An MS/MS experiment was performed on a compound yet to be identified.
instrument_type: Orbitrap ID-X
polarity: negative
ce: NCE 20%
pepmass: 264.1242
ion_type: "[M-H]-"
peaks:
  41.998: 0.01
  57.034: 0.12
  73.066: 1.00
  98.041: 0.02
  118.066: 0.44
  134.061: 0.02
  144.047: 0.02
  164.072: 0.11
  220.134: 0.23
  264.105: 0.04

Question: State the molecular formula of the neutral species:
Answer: C14H19NO4
Question: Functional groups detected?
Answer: carboxylic acid; carbamate; benzene ring
Question: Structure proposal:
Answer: CN(C(=O)OC(C)(C)C)C(C(=O)O)c1ccccc1
Question: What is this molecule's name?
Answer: boc-d-n-me-phg-oh
